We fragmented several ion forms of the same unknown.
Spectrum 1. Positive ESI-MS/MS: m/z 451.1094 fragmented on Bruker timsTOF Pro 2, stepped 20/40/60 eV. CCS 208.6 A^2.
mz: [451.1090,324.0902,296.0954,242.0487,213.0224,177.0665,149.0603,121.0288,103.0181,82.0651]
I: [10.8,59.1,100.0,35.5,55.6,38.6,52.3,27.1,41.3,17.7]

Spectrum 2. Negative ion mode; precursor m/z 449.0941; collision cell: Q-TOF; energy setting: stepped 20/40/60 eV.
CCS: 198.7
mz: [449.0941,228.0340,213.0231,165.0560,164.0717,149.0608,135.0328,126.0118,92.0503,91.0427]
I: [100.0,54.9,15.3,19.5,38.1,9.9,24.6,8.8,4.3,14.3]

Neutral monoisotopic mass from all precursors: 450.1021 from 451.1094 as [M+H]+, 450.1014 from 449.0941 as [M-H]-.
Question: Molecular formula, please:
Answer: C21H23ClN2O5S
Question: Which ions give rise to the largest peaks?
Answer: from the [M+H]+ precursor, 324.0902 C15H18NO5S+; 296.0954 C14H18NO4S+; 213.0224 C9H9O4S+; 149.0603 C9H9O2+; 103.0181 C7H3O+
Question: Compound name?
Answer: ethyl 4-({4-[(4-chlorophenyl)carbamoyl]piperidin-1-yl}sulfonyl)benzoate
Question: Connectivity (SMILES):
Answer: c1cc(S(=O)(=O)N2CCC(C(=O)Nc3ccc(Cl)cc3)CC2)ccc1C(=O)OCC
